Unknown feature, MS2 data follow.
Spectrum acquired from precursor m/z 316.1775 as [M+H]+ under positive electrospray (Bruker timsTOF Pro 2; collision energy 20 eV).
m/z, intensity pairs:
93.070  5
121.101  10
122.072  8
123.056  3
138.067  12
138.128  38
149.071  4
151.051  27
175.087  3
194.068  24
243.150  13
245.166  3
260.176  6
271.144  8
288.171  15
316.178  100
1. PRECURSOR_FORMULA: C16H22N5O2+
2. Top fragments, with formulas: 194.068 C7H8N5O2+; 138.128 C9H16N+; 121.101 C9H13+
3. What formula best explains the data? C16H21N5O2
4. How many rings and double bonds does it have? 9
5. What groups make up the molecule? amide
6. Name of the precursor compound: N-(1-{bicyclo[2.2.1]heptan-2-yl}ethyl)-6-methyl-4-oxo-4H,5H-[1,2,3]triazolo[1,5-a]pyrazine-3-carboxamide
7. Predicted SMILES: Cc1cn2nnc(C(=O)NC(C)C3CC4CCC3C4)c2c(=O)[nH]1
